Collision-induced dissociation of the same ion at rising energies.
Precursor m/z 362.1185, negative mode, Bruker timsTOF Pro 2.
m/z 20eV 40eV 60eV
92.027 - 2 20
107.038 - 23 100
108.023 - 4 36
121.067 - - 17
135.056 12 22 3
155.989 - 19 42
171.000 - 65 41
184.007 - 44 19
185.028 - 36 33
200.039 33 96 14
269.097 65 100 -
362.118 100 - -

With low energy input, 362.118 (C17H20N3O4S-) is the prominent product ion; with high energy input, 107.038 (C6H5NO-) is.
ADDUCT	[M-H]-
FRAGMENTS	269.097 C12H17N2O3S-, 200.039 C8H10NO3S-, 185.028 C8H9O3S-, 184.007 C7H6NO3S-, 171.000 C6H5NO3S-, 135.056 C7H7N2O-, 121.067 C8H9O-, 107.038 C6H5NO-
FORMULA	C17H21N3O4S
SMILES	CCOc1ccc(S(=O)(=O)N2CCN(C(=O)c3ccc[nH]3)CC2)cc1
NAME	1-(4-ethoxybenzenesulfonyl)-4-(1H-pyrrole-2-carbonyl)piperazine
